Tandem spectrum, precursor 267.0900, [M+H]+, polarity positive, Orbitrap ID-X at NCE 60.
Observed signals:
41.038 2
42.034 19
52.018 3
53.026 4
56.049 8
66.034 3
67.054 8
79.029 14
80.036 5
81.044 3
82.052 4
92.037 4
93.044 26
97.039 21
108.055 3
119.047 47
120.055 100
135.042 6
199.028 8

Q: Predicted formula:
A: C11H14N4O2S
Q: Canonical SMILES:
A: CCC1CC1NS(=O)(=O)c1cnc2cccnn12
